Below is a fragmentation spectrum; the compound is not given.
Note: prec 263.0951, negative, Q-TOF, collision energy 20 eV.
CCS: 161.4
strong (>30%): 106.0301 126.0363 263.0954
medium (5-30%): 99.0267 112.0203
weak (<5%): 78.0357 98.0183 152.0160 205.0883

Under [M-H]-, neutral M equals 263.0951 + 1.0073 = 264.1024 Da.
formula_candidates=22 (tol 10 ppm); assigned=C12H13FN4O2; error=+0.5 ppm; rdbe=8
Major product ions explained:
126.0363 C6H5FNO-, loss of C6H7N3O
112.0203 C5H3FNO-, loss of C7H9N3O
106.0301 C6H4NO-, loss of C6H8FN3O
Fragment-to-structure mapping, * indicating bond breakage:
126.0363 *Cn1cc(F)ccc1=O
112.0203 *n1cc(F)ccc1=O
106.0301 *Cn1cc(*)ccc1=O
It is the C12H13FN4O2 compound drawn as Cc1cc(NC(=O)Cn2cc(F)ccc2=O)n(C)n1.
